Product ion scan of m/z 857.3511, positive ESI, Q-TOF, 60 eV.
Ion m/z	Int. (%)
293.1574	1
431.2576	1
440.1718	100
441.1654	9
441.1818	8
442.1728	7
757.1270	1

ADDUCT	[2M+Na]+
FORMULA	C22H28ClN3O3
RDBE	10
